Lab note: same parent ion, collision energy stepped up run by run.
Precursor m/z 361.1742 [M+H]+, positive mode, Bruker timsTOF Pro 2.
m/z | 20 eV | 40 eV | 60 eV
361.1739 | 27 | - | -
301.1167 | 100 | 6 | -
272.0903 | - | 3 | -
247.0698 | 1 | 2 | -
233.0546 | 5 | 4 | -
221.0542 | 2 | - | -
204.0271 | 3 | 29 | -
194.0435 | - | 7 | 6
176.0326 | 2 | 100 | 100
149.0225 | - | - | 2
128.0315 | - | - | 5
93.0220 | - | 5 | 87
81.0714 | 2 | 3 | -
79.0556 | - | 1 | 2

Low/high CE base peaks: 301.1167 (C14H16F3N2O2+) / 176.0326 (C7H5F3NO+).
{"formula": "C17H23F3N2O3", "smiles": "CCCOC1CCCN(C(=O)c2cccc(OCC(F)(F)F)n2)CC1"}
